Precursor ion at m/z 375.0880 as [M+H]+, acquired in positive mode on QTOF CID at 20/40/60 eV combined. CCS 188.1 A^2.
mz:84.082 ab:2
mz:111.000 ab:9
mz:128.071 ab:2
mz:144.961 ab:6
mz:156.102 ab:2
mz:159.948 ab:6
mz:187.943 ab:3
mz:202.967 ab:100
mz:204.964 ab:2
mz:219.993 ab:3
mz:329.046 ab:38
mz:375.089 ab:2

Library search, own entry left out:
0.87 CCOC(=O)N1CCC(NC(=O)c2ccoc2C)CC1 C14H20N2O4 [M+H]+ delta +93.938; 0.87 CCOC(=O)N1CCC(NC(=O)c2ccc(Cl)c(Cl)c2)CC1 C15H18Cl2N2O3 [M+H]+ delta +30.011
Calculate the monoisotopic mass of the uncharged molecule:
374.0800
Write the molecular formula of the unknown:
C16H20Cl2N2O4
Structure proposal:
CCOC(=O)N1CCC(NC(=O)c2cc(Cl)c(OC)c(Cl)c2)CC1
